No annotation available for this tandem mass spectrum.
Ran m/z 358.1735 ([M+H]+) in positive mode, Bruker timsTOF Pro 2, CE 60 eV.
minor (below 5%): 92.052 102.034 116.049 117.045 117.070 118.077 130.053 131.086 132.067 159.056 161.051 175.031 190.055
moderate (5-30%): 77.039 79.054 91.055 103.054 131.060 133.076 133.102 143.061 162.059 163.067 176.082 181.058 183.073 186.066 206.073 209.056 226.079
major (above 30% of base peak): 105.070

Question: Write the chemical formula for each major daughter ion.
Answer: 163.067 C9H8FN2+, 133.076 C8H9N2+, 105.070 C8H9+
Question: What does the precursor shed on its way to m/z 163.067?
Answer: C11H14FNO
Question: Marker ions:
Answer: 91.055 = benzyl/tropylium; 77.039 = phenyl
Question: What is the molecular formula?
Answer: C20H21F2N3O
Question: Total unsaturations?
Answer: 11
Question: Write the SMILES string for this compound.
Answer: CCc1ccc(C(C)NC(=O)c2ccc3c(c2)nc(C(F)F)n3C)cc1
